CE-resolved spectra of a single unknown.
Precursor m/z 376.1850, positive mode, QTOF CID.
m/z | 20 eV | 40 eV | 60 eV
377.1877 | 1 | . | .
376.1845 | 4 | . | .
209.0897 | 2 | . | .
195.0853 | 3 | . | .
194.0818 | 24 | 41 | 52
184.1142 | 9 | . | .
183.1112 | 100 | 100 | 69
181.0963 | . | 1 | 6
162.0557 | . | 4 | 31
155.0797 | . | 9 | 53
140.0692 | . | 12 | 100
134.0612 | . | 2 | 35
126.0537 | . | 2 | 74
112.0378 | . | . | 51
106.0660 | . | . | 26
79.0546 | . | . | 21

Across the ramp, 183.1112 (C7H14F3N2+) is the base peak at the low end and 140.0692 (C5H9F3N+) at the high end.
ADDUCT: [M+H]+
FRAGMENTS: 194.0818 C10H12NO3+, 183.1112 C7H14F3N2+, 155.0797 C5H10F3N2+, 140.0692 C5H9F3N+, 126.0537 C4H7F3N+, 112.0378 C3H5F3N+, 79.0546 C6H7+
FORMULA: C17H24F3N3O3
SMILES: CCc1[nH]c(C(=O)N2CCCN(CC(F)(F)F)CC2)c(C)c1C(=O)OC
